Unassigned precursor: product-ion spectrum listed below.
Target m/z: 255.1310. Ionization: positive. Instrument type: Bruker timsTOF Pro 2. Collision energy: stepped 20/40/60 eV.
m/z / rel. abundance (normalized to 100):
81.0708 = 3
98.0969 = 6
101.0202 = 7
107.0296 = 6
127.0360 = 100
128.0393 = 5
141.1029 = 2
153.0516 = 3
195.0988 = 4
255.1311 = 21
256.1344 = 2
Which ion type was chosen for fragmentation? [M+H]+
State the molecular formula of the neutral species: C13H16F2N2O
In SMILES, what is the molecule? C1CCC(CNC(N)=O)(c2ccc(F)cc2F)C1
